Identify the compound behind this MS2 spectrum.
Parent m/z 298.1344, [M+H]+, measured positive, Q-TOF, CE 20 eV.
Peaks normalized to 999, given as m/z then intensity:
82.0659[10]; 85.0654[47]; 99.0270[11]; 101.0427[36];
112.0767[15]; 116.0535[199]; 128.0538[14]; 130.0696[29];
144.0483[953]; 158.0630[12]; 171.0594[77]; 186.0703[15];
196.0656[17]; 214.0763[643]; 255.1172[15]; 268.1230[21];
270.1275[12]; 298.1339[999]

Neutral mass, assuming [M+H]+: 298.1344 - 1.0073 = 297.1271 Da.
Q: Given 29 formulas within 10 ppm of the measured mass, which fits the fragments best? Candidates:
C12H19N5O2S +4.0 ppm, 100%
C9H17F2N5O4 +7.6 ppm, 88%
C7H17F2N9S -8.2 ppm, 94%
C11H23NO6S +8.5 ppm, 96%
Of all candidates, C12H19N5O2S explains the product ions best (+4.0 ppm, RDBE 6).
Interpretation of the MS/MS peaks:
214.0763 C7H12N5OS+, loss of C5H8O
144.0483 C6H10NOS+, loss of C6H10N4O
116.0535 C5H10NS+, loss of C7H10N4O2
101.0427 C5H9S+, loss of C7H11N5O2
85.0654 C5H9O+, loss of C7H11N5OS
Fragment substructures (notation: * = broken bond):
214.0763 *n1nnnc1SC1CCCCNC1=O
144.0483 *SC1CCCCNC1=O
85.0654 *C1CCOCC1
Which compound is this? 3-{[1-(oxan-4-yl)-1H-1,2,3,4-tetrazol-5-yl]sulfanyl}azepan-2-one, C12H19N5O2S, SMILES n1(C2CCOCC2)nnnc1SC1CCCCNC1=O.
